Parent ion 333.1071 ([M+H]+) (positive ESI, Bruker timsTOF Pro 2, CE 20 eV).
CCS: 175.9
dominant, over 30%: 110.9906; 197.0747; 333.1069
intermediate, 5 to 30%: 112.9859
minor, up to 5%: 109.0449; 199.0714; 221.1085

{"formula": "C17H17FN2O2S", "groups": "amide, benzene ring, piperazine, thiophene, aryl fluoride", "smiles": "O=C(Cc1ccccc1F)N1CCN(C(=O)c2ccsc2)CC1"}
